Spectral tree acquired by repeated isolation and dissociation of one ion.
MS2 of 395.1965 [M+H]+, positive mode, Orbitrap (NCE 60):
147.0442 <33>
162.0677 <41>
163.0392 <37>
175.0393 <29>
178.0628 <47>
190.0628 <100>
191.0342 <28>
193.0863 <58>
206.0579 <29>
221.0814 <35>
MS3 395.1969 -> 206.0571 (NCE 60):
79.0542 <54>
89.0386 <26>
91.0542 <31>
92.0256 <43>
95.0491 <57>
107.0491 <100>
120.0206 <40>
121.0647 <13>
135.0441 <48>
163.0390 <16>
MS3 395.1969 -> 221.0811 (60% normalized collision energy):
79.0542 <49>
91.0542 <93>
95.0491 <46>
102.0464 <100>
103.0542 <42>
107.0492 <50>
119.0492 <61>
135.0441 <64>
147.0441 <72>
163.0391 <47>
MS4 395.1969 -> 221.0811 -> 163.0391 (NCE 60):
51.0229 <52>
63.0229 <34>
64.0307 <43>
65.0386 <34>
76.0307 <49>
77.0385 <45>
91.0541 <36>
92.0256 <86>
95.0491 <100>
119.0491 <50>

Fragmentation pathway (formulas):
C23H27N2O4+ -(C12H17N2)-> C11H10O4+
C23H27N2O4+ -(C11H14N2)-> C12H13O4+ -(C3H6O)-> C9H7O3+
1. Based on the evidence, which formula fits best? C23H26N2O4
2. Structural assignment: COc1cc(C=CC(=O)NCCn2c(C)cc3ccccc32)cc(OC)c1OC
3. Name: TG4-155
